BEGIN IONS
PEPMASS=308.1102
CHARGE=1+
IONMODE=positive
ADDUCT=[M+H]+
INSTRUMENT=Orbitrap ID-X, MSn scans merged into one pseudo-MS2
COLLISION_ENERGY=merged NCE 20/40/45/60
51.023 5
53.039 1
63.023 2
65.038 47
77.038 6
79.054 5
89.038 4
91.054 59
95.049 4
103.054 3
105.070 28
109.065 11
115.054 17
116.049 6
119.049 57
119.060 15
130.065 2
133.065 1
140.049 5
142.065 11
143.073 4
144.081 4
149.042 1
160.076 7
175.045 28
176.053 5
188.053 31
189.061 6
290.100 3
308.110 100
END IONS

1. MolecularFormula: C19H17NOS
2. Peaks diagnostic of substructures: 77.038 = phenyl
3. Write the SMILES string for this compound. Cc1ccc(C(=O)CSc2cc(C)c3ccccc3n2)cc1
4. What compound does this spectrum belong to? 1-(4-methylphenyl)-2-[(4-methyl-2-quinolinyl)sulfanyl]ethanone
